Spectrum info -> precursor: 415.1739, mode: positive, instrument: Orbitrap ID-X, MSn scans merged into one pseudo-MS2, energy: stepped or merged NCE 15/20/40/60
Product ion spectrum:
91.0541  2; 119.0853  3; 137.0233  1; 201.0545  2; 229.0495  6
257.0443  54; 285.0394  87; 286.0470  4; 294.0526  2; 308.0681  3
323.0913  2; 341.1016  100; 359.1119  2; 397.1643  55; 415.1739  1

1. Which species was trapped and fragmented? [M+H]+
2. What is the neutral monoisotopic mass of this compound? 414.1679
3. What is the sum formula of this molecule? C23H26O7
4. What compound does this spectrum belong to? Garcinone C
5. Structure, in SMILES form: CC(C)=CCc1c(O)cc2oc3cc(O)c(O)c(CCC(C)(C)O)c3c(=O)c2c1O
6. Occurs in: Garcinia mangostana, Garcinia xipshuanbannaensis
